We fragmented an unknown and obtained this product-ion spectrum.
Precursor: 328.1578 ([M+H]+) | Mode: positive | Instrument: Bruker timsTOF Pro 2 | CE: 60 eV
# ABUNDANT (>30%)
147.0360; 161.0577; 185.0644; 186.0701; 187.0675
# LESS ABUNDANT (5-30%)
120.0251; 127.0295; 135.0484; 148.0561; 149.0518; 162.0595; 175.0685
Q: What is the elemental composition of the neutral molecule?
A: C17H18FN5O
Q: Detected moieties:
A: amide, aniline nitrogen, nitrile, benzene ring, piperidine, pyrazole, aryl fluoride
Q: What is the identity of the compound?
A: 1-[1-(2-cyano-3-fluorophenyl)piperidin-3-yl]-N-methyl-1H-pyrazole-3-carboxamide
Q: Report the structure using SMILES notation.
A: CNC(=O)c1ccn(C2CCCN(c3cccc(F)c3C#N)C2)n1
